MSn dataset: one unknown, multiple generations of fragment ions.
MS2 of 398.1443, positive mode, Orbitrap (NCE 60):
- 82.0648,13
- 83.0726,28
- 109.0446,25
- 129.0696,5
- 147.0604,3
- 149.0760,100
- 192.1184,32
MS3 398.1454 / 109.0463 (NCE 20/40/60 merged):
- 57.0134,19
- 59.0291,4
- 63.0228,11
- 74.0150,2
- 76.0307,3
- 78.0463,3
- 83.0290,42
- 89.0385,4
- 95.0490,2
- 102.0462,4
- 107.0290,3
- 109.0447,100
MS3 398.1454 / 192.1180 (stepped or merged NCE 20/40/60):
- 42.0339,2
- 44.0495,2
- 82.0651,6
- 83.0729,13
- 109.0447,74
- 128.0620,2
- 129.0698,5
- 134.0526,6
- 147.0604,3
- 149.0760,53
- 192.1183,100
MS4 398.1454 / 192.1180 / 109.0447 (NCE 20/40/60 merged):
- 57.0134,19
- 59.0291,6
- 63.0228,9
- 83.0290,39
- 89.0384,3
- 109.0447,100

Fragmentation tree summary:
C20H21FN5OS+, minus C8H6N4OS gives C12H15FN+, minus C5H9N gives C7H6F+
- Ionization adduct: [M+H]+
- Elemental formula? C20H20FN5OS
- What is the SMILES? Cn1c(=O)c2sccc2n2c(CN3CCC(Cc4ccc(F)cc4)C3)nnc12
